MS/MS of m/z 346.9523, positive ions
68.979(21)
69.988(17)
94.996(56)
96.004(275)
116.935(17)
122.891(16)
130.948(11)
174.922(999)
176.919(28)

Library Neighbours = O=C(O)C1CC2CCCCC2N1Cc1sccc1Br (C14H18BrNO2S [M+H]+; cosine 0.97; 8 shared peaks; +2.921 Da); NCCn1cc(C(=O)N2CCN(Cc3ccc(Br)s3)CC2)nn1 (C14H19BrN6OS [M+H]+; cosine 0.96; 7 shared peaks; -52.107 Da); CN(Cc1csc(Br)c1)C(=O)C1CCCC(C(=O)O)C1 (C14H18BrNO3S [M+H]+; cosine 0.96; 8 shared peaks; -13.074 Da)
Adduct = [M+H]+
Neutral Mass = 345.9445
Formula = C11H11BrN2O2S2
Precursor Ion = C11H12BrN2O2S2+
Rdbe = 7
Groups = carboxylic acid; tertiary amine; thiophene; thiazole; aryl bromide
Smiles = CN(Cc1cc(Br)cs1)Cc1nc(C(=O)O)cs1
Instrument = Bruker timsTOF Pro 2
Collision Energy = 60 eV
Ccs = 167.9
